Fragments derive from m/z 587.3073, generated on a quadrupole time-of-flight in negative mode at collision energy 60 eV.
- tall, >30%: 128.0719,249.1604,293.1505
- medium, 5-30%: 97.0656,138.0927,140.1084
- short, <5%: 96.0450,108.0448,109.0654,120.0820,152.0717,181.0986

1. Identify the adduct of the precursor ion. [2M-H]-
2. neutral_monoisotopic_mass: 294.1580
3. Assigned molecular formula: C15H22N2O4
4. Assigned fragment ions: 293.1505 C15H21N2O4-, 249.1604 C14H21N2O2-, 140.1084 C8H14NO-, 138.0927 C8H12NO-, 128.0719 C6H10NO2-, 97.0656 C6H9O-
5. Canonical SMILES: Cc1noc(C)c1CC(C)C(=O)NC1(C(=O)O)CCCC1
